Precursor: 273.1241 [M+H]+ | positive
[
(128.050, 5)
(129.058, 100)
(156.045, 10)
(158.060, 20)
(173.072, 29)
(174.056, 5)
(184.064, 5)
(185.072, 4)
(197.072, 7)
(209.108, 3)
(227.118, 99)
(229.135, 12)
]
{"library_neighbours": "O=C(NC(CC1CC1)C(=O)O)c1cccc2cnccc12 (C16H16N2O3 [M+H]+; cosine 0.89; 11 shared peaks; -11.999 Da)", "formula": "C15H16N2O3", "precursor_ion": "C15H17N2O3+", "fragments": "229.135 C14H17N2O+; 227.118 C14H15N2O+; 173.072 C10H9N2O+; 158.060 C10H8NO+; 129.058 C9H7N+", "smiles": "c1c(C(=O)NC(C(=O)O)C(C)C)ccc2ncccc12", "name": "3-methyl-2-[(quinolin-6-yl)formamido]butanoic acid", "instrument": "Bruker timsTOF Pro 2", "collision_energy": "40 eV", "ccs": "169.5"}
